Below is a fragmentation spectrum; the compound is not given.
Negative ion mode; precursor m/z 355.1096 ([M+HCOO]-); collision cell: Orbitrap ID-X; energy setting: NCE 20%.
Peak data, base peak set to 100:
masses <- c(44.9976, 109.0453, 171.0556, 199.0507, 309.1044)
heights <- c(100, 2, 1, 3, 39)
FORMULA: C18H15FN2O2
SMILES: O=C(Cc1ccc(F)cc1)NCc1ccc(-c2ccoc2)nc1
